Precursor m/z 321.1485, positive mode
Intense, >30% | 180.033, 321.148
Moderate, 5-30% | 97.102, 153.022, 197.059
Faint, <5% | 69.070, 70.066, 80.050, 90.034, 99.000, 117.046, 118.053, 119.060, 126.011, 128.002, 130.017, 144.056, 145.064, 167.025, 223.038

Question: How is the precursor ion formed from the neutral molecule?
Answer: [M+H]+
Question: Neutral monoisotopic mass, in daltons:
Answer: 320.1404
Question: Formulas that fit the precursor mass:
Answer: C16H21ClN4O (+2.6 ppm), C10H23ClF2N4O3 (-4.5 ppm), C15H25ClO5 (+6.8 ppm); 44 CHNOPSFCl formulas within 10 ppm
Question: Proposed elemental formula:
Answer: C16H21ClN4O
Question: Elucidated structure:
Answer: CC(C)(C(=O)NCCc1cnc2c(Cl)cnn2c1)C1CCC1
Question: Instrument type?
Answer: Bruker timsTOF Pro 2
Question: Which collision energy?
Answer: 20/40/60 eV combined
Question: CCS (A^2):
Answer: 173.5
